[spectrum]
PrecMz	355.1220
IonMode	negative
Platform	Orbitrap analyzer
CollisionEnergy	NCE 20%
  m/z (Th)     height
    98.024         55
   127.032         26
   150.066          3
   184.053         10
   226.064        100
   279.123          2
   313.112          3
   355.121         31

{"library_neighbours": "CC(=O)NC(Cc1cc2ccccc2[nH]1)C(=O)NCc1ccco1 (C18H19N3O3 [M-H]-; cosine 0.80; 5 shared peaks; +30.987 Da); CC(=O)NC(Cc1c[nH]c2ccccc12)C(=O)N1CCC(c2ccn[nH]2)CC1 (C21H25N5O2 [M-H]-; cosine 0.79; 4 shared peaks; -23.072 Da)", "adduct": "[M-H]-", "formula": "C18H20N4O2S", "fragments": "127.032 C5H7N2S-, 98.024 C4H4NO2-", "smiles": "s1c(NC(=O)C(Cc2c[nH]c3ccccc23)NC(C)=O)nc(C)c1C"}
